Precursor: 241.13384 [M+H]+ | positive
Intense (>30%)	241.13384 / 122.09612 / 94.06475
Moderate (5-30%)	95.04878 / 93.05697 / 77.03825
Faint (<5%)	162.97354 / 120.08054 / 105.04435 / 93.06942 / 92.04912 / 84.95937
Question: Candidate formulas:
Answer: C15H16N2O (+1.3 ppm), C12H17FN2O2 (-3.5 ppm), C7H20N4O3S (+4.0 ppm); 4 CHNOPSFCl formulas within 5 ppm
Question: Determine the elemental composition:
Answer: C15H16N2O
Question: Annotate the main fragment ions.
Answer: 122.09612 C8H12N+; 120.08054 C8H10N+; 105.04435 C6H5N2+; 94.06475 C6H8N+; 93.05697 C6H7N+; 92.04912 C6H6N+; 77.03825 C6H5+
Question: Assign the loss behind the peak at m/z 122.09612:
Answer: C7H5NO
Question: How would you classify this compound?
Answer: N-phenylureas
Question: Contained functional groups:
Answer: urea; benzene ring
Question: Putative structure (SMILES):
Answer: c1cc(NC(=O)Nc2ccccc2)ccc1CC
Question: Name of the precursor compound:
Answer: INH14
Question: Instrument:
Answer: Orbitrap ID-X
Question: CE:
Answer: NCE 20/30/60 merged
